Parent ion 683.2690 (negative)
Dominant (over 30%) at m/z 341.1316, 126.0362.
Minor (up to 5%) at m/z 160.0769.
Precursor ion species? [2M-H]-. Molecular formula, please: C19H19FN2O3. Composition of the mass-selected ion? C38H37F2N4O6-. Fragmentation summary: 126.0362 C6H5FNO-. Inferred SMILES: CC(=O)N1CC(CCC(=O)Nc2cc(F)ccc2O)c2ccccc21. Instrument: Bruker timsTOF Pro 2. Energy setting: stepped 20/40/60 eV. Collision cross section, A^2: 244.4.
